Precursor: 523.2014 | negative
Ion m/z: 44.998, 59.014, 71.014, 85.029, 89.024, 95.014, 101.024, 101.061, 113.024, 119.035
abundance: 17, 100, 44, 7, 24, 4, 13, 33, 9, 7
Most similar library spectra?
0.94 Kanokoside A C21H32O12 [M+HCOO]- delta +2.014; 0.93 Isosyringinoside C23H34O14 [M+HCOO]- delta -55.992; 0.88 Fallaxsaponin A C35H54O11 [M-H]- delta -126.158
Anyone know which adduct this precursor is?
[M+HCOO]-
Formula:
C21H34O12
Assign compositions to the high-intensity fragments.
113.024 C5H5O3-, 101.061 C5H9O2-, 101.024 C4H5O3-, 89.024 C3H5O3-, 85.029 C4H5O2-, 71.014 C3H3O2-, 59.014 C2H3O2-, 44.998 CHO2-
Which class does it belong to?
Lipids and lipid-like molecules > Prenol lipids > Terpene glycosides
What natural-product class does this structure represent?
Terpenoids > Monoterpenoids > Iridoids monoterpenoids
Output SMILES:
CC(C)CC(=O)OC1OC=C(COC2OC(CO)C(O)C(O)C2O)C2CC(O)C(O)(CO)C12
What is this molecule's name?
Kanokoside B
Instrument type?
Orbitrap ID-X
Which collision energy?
NCE 60
